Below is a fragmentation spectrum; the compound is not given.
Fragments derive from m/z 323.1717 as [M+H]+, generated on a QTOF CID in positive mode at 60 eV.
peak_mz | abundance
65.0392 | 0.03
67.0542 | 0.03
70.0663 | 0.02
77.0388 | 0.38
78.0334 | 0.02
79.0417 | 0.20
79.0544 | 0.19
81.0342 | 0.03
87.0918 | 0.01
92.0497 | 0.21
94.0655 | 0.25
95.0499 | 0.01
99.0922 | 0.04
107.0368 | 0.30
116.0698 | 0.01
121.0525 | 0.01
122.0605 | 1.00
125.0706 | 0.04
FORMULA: C15H22N4O4
NAME: 4-(2-methoxyacetyl)-N-[(6-methoxypyridin-2-yl)methyl]piperazine-1-carboxamide
SMILES: COCC(=O)N1CCN(C(=O)NCc2cccc(OC)n2)CC1
